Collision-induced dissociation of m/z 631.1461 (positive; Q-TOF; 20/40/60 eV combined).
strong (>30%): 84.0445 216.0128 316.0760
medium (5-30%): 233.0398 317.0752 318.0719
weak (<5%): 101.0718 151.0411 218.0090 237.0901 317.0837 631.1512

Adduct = [2M+H]+
Formula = C12H14FN3O4S
Precursor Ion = C24H29F2N6O8S2+
Fragments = 316.0760 C12H15FN3O4S+; 216.0128 C8H7FNO3S+; 84.0445 C4H6NO+
Smiles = CS(=O)(=O)Nc1ccc(F)cc1C(=O)NC1CNC(=O)C1
Name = 5-fluoro-2-methanesulfonamido-N-(5-oxopyrrolidin-3-yl)benzamide
